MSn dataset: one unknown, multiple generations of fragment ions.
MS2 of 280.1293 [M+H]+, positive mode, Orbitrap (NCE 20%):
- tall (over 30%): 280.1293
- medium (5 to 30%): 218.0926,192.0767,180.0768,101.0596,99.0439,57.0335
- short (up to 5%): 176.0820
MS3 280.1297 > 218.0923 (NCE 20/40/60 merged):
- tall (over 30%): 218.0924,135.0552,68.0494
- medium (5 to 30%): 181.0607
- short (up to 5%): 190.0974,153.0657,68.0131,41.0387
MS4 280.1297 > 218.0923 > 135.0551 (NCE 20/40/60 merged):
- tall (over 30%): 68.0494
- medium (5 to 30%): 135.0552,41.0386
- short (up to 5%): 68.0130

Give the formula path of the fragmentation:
C13H18N3O4+ -(C2H6O2)-> C11H12N3O2+ -(C4H5NO)-> C7H7N2O+
Question: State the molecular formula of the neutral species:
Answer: C13H17N3O4
Question: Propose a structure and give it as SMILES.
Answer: O=C(NCC1COCCO1)c1cc(=O)[nH]c(C2CC2)n1
